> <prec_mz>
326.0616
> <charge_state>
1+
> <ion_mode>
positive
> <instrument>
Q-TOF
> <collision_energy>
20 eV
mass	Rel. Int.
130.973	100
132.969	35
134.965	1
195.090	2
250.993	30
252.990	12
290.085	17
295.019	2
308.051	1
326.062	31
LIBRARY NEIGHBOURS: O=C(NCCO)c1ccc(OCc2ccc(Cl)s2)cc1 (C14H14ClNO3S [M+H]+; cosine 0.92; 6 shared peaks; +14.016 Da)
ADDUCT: [M+H]+
CANDIDATE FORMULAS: C15H16ClNO3S (+1.2 ppm), C7H14F3N3O6S (-3.7 ppm), C15H13ClFNO4 (+8.0 ppm); 83 CHNOPSFCl formulas within 10 ppm
FORMULA: C15H16ClNO3S
RDBE: 8
SMILES: CN(CCO)C(=O)c1ccc(OCc2ccc(Cl)s2)cc1
NAME: 4-[(5-chlorothiophen-2-yl)methoxy]-N-(2-hydroxyethyl)-N-methylbenzamide
